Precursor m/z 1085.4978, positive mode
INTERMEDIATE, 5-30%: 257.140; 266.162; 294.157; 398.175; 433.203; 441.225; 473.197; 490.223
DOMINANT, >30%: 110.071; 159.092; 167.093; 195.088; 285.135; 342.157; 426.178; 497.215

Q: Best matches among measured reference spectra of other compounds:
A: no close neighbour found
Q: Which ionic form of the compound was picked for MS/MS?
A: [M+H]+
Q: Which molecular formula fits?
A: C51H68N14O11S
Q: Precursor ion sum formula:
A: C51H69N14O11S+
Q: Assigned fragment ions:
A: 490.223 C22H32N7O4S+; 473.197 C22H29N6O4S+; 159.092 C10H11N2+; 110.071 C5H8N3+
Q: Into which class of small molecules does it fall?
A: Carboxylic acids and derivatives
Q: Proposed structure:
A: CSCCC(NC(=O)C(Cc1ccccc1)NC(=O)C(Cc1cnc[nH]1)NC(=O)CNC(=O)C(NC(=O)C(C)NC(=O)C(Cc1c[nH]c2ccccc12)NC(=O)C(CCC(N)=O)NC(=O)C1CCC(=O)N1)C(C)C)C(N)=O
Q: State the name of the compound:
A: litorin
Q: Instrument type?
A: Orbitrap ID-X
Q: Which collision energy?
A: 30% (normalized)
